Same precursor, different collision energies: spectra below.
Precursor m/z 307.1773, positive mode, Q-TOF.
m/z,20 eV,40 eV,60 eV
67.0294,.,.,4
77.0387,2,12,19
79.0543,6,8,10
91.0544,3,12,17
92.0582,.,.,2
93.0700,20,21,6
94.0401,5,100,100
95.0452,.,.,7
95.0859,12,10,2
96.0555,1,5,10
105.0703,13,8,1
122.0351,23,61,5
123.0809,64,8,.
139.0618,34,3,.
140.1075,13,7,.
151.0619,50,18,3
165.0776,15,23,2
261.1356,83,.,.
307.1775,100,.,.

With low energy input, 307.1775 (C15H23N4O3+) is the prominent product ion; with high energy input, 94.0401 (C4H4N3+) is.
Which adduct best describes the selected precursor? [M+H]+. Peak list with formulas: 261.1356 C13H17N4O2+; 165.0776 C7H9N4O+; 151.0619 C6H7N4O+; 140.1075 C8H14NO+; 139.0618 C5H7N4O+; 123.0809 C8H11O+; 122.0351 C5H4N3O+; 105.0703 C8H9+. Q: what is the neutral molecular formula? C15H22N4O3. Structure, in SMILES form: C(=O)(NC1CC(OCC)C12CCOCC2)c1nccnc1N.
